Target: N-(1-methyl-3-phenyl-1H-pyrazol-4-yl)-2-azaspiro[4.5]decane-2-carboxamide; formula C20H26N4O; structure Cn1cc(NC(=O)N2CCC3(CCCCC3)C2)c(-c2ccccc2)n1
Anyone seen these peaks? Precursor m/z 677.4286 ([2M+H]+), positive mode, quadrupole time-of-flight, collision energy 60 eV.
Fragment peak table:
- TALL, 30-100%: 339.219 [C20H27N4O+]	200.082 [C11H10N3O+]	140.144 [C9H18N+]
- MEDIUM, 5-30%: 166.124 [C10H16NO+]
